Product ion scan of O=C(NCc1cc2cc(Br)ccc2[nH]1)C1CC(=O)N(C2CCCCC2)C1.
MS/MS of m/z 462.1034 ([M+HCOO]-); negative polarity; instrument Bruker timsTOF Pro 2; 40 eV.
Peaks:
98.024[33]; 193.962[8]; 209.129[100];
222.989[49]; 416.090[12]; 416.100[91]
